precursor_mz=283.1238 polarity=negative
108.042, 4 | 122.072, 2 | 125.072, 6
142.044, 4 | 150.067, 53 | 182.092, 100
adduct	[M-H]-
formula	C12H20N4O2S
fragments	142.044 C5H8N3S-; 125.072 C6H9N2O-
name	methyl 3-{[3-(propan-2-yl)-1,2,4-thiadiazol-5-yl]amino}piperidine-1-carboxylate
smiles	COC(=O)N1CCCC(Nc2nc(C(C)C)ns2)C1
instrument	Bruker timsTOF Pro 2
collision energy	40 eV
ccs	169.5
